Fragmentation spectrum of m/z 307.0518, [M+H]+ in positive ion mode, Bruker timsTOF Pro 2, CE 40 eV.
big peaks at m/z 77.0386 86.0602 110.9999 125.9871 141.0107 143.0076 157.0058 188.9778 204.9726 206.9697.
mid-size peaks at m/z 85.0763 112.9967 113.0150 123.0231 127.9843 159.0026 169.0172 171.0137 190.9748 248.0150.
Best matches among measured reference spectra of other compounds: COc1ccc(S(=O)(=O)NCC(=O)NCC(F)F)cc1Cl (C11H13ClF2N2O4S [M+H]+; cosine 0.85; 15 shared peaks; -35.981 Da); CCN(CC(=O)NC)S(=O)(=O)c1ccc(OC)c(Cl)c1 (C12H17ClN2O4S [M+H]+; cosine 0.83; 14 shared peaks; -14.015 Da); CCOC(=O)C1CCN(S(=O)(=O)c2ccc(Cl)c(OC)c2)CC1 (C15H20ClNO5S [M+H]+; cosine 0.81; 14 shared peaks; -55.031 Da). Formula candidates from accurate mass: C11H15ClN2O4S (+1.4 ppm), C7H16FN2O6PS (-1.8 ppm), C13H6N8S (+3.0 ppm), C7H14ClF2N4O3P (-4.9 ppm); 83 CHNOPSFCl formulas within 10 ppm. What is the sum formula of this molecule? C11H15ClN2O4S. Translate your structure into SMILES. C(CNS(=O)(=O)c1ccc(OC)c(Cl)c1)NC(C)=O.
